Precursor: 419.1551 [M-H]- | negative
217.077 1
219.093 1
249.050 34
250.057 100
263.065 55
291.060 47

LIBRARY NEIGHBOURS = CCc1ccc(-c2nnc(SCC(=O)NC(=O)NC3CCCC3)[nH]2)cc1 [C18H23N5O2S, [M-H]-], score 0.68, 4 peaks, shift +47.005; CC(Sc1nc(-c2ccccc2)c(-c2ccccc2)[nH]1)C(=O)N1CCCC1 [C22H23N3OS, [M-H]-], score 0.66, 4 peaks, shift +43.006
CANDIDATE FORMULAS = C23H24N4O2S (+0.9 ppm), C12H21FN10O6 (-1.4 ppm), C16H26F5N2O3P (+5.4 ppm); 177 CHNOPSFCl formulas within 10 ppm
FORMULA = C23H24N4O2S
FRAGMENTS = 291.060 C17H11N2OS-; 263.065 C16H11N2S-; 250.057 C15H10N2S-
GROUPS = amide; thioether; benzene ring; piperidine; imidazole
SMILES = NC(=O)C1CCN(C(=O)CSc2nc(-c3ccccc3)c(-c3ccccc3)[nH]2)CC1
INSTRUMENT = Bruker timsTOF Pro 2
COLLISION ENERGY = 40 eV
CCS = 198.5
